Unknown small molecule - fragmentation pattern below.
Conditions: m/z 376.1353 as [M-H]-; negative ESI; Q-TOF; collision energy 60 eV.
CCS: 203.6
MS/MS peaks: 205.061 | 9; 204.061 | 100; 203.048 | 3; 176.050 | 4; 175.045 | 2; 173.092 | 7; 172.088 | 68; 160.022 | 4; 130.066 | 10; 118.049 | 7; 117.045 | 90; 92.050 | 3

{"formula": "C19H19N7S", "smiles": "CCc1ccc(-c2nnc(SC(C)c3nnnn3-c3ccccc3)[nH]2)cc1"}
